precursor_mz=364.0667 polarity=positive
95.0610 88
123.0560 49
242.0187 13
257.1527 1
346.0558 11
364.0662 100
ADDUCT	[M+H]+
NEUTRAL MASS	363.0582
FORMULA	C16H18BrN3O2
FRAGMENTS	242.0187 C10H13BrNO+; 123.0560 C6H7N2O+; 95.0610 C5H7N2+
RDBE	9
GROUPS	amide, benzene ring, pyrazole, aryl bromide
SMILES	C(=O)(Cc1ccn(C)n1)N1CC(C)(C)Oc2cc(Br)ccc21
INSTRUMENT	Bruker timsTOF Pro 2
COLLISION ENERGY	20 eV
CCS	180.2
